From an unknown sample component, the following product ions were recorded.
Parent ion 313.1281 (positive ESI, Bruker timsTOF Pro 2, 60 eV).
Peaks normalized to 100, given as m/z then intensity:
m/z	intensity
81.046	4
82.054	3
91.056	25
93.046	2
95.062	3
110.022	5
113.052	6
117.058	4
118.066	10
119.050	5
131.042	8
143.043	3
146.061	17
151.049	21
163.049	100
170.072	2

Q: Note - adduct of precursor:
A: [M+H]+
Q: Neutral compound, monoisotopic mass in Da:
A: 312.1198
Q: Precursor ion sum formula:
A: C14H16F3N4O+
Q: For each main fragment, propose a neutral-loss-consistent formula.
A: 163.049 C6H6F3N2+; 151.049 C5H6F3N2+; 146.061 C9H8NO+; 119.050 C8H7O+; 82.054 C4H6N2+
Q: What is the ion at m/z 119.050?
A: C8H7O+
Q: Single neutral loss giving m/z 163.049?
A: C8H10N2O
Q: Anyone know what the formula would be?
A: C14H15F3N4O
Q: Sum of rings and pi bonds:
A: 8
Q: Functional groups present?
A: amide; aniline nitrogen; benzene ring; imidazole; trifluoromethyl
Q: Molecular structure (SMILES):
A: Cc1cccc(C(N)=O)c1NCc1nccn1CC(F)(F)F
